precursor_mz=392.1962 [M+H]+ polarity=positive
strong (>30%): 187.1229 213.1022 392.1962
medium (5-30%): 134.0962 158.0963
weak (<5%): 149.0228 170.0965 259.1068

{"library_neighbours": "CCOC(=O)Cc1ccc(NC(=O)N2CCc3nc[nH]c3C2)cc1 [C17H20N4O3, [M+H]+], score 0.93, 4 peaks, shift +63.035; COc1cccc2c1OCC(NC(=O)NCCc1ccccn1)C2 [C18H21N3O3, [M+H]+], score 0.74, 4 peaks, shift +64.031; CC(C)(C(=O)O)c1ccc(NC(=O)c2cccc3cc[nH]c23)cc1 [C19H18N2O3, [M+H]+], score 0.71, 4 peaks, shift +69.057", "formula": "C23H25N3O3", "fragments": "213.1022 C13H13N2O+; 187.1229 C12H15N2+; 170.0965 C12H12N+; 158.0963 C11H12N+; 134.0962 C9H12N+", "rdbe": "13", "smiles": "CCOC(=O)Cc1ccc(NC(=O)N2CCc3cn(C)c4cccc(c34)C2)cc1", "name": "ETHYL 2-(4-{[(1-METHYL-1,3,4,6-TETRAHYDRO-5H-AZEPINO[5,4,3-CD]INDOL-5-YL)CARBONYL]AMINO}PHENYL)ACETATE", "instrument": "Orbitrap ID-X", "collision_energy": "NCE 20%"}
